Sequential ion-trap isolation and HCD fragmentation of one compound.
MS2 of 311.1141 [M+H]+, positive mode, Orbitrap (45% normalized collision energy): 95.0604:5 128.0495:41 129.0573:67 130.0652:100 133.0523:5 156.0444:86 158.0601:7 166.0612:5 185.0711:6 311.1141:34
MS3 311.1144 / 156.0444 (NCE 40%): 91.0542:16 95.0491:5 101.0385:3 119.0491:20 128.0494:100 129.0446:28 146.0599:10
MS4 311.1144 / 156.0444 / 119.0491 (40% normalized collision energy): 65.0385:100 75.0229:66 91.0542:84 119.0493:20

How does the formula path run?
C16H15N4O3+, minus C6H9N3O2 gives C10H6NO+
{"formula": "C16H14N4O3", "smiles": "O=C1NC(=O)C2CN(C(=O)c3ccnc4ccccc34)CCN12"}
